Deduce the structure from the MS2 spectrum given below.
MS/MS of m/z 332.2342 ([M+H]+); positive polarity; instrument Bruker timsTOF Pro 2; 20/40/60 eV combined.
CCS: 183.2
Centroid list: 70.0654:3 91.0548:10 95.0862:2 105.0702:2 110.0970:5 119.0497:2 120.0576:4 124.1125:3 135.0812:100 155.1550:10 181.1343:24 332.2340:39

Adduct [M+H]+ -> M = 332.2342 - 1.0073 = 331.2269 Da
Q: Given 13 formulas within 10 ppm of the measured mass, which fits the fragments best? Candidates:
C19H29N3O2 +2.9 ppm, 100%
C14H30ClN7 +5.4 ppm, 77%
C12H26FN9O +7.5 ppm, 99%
Note: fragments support C19H29N3O2 best. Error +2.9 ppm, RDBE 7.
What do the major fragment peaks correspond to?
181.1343 C10H17N2O+, loss of C9H13NO
155.1550 C9H19N2+, loss of C10H11NO2
135.0812 C9H11O+, loss of C10H19N3O
110.0970 C7H12N+, loss of C12H18N2O2
91.0548 C7H7+, loss of C12H23N3O2; benzyl/tropylium
70.0654 C4H8N+, loss of C15H22N2O2
These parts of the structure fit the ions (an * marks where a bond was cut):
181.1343 *C(=O)N1CCCC2CN(C)CCC21
155.1550 *N1CCCC2CN(C)CCC21
135.0812 *Cc1ccc(OC)c(C)c1
110.0970 *CC1CN(C)CCC1*
We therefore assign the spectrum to C(NC(=O)N1CCCC2CN(C)CCC21)c1ccc(OC)c(C)c1, a compound of formula C19H29N3O2.
